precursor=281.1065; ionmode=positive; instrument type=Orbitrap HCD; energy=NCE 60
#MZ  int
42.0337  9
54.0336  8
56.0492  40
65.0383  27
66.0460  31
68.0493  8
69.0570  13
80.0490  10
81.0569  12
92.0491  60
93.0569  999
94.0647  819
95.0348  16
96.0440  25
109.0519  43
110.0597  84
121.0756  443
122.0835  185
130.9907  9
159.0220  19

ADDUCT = [M+H]+
FORMULA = C12H16N4O2S
GROUPS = sulfonamide; pyridine; pyrazole
SMILES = CCn1cc(S(=O)(=O)N(C)c2cccc(C)n2)cn1
